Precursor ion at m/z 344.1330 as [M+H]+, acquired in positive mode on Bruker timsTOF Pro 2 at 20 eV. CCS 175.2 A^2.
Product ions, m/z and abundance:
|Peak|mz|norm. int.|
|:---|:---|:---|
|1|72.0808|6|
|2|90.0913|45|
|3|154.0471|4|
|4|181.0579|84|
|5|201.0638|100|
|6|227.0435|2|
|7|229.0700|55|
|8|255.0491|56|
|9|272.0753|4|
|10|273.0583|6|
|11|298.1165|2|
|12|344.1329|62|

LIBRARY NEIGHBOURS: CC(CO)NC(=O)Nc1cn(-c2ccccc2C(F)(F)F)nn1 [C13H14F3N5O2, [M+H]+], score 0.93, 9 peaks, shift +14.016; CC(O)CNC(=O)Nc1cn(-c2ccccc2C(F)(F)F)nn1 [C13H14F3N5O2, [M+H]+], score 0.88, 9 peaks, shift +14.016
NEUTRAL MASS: 343.1256
CANDIDATE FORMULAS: C14H16F3N5O2 (+0.3 ppm), C11H23ClFN5O2S (+3.6 ppm), C13H24Cl2FN3O2 (+8.1 ppm); 57 CHNOPSFCl formulas within 10 ppm
FORMULA: C14H16F3N5O2
FRAGMENTS: 273.0583 C13H7F2N4O+, 255.0491 C10H6F3N4O+, 229.0700 C9H8F3N4+, 90.0913 C4H12NO+, 72.0808 C4H10N+
GROUPS: alcohol; urea; benzene ring; trifluoromethyl
SMILES: CCC(CO)NC(=O)Nc1cn(-c2ccccc2C(F)(F)F)nn1
NAME: 3-[(2S)-1-hydroxybutan-2-yl]-1-{1-[2-(trifluoromethyl)phenyl]-1H-1,2,3-triazol-4-yl}urea
